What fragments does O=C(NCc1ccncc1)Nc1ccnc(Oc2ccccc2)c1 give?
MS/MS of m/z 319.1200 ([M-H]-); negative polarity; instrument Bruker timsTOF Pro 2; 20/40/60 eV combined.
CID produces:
Large (>30%): [144.045 / 185.072 [C11H9N2O-]]
Medium (5-30%): [93.035 [C6H5O-] / 143.062]
Small (<5%): [92.050 [C6H6N-] / 142.066 [C10H8N-]]
CCS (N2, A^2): 185.5
